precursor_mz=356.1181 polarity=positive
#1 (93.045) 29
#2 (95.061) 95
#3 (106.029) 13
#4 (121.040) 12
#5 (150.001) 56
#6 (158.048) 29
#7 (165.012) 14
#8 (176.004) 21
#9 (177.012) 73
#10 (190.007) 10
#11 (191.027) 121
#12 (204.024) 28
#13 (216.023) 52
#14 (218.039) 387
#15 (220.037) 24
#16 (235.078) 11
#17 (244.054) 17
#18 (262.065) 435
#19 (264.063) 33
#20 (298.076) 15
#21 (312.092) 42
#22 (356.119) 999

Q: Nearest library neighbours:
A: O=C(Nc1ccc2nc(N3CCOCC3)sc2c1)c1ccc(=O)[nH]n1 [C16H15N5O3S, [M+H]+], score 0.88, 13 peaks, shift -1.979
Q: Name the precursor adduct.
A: [M+H]+
Q: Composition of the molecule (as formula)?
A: C17H17N5O2S
Q: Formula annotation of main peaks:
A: 262.065 C12H12N3O2S+; 218.039 C10H8N3OS+; 191.027 C9H7N2OS+; 177.012 C8H5N2OS+; 95.061 C5H7N2+
Q: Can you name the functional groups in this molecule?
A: amide, benzene ring, morpholine, thiazole
Q: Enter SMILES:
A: Cc1cnc(C(=O)Nc2ccc3nc(N4CCOCC4)sc3c2)cn1
Q: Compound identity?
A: 5-methyl-N-[2-(morpholin-4-yl)-1,3-benzothiazol-6-yl]pyrazine-2-carboxamide
Q: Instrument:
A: Bruker timsTOF Pro 2
Q: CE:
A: 20/40/60 eV combined
Q: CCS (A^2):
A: 190.5
